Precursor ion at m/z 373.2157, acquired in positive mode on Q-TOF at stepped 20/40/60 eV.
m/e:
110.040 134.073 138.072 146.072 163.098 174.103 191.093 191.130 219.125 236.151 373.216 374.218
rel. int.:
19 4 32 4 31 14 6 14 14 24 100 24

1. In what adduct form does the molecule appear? [M+H]+
2. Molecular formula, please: C19H25FN6O
3. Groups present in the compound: amide; secondary amine; aniline nitrogen; pyridine; pyrrolidine; pyrimidine; aryl fluoride
4. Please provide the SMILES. CCC(NC1CCN(c2nc(C(N)=O)nc(C)c2C)C1)c1ccc(F)cn1
